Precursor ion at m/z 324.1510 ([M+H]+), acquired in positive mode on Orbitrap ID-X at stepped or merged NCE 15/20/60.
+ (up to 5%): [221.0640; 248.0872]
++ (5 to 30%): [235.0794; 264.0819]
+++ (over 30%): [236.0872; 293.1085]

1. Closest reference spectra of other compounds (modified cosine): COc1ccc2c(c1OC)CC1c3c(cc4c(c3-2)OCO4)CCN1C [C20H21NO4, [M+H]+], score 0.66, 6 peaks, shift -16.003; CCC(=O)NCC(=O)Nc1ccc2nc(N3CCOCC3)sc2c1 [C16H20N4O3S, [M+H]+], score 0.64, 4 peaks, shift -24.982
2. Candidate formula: C19H18FN3O
3. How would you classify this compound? Indoles and derivatives / Indoles
4. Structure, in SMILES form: CNCc1ccc(-c2[nH]c3cc(F)cc4c3c2CCNC4=O)cc1
5. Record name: Rucaparib
